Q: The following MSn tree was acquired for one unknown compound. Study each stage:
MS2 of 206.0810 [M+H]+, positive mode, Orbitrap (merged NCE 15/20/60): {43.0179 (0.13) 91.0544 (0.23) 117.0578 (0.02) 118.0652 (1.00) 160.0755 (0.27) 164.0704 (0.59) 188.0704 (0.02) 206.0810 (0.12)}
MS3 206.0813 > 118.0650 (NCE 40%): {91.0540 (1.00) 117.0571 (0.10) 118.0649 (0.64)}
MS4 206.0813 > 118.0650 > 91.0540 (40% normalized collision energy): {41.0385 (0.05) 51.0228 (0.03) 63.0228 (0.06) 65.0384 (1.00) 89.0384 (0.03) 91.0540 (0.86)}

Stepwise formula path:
C11H12NO3+ -(C3H4O3)-> C8H8N+ -(CHN)-> C7H7+
Q: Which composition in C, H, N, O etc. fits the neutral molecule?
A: C11H11NO3
Q: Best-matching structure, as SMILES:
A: CC(=O)N1c2ccccc2CC1C(=O)O
